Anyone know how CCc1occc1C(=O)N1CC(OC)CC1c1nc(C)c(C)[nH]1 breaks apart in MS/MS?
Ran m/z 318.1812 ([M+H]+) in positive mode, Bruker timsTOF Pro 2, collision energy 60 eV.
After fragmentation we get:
weak, ≤ 5 %: m/z 70.066 [C4H8N+] / 77.039 [C6H5+] / 95.061 [C5H7N2+] / 106.065 [C7H8N+] / 123.092 [C7H11N2+] / 135.092 [C8H11N2+] / 151.087 [C8H11N2O+]
medium, 5–30 %: m/z 67.055 [C5H7+] / 78.034 [C5H4N+] / 80.026 / 95.050 [C6H7O+] / 108.021 / 131.061 [C8H7N2+] / 132.068 [C8H8N2+] / 145.077 [C9H9N2+] / 146.084 [C9H10N2+]
strong, > 30 %: m/z 123.044 [C7H7O2+] / 147.092 [C9H11N2+]
CCS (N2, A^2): 178.3
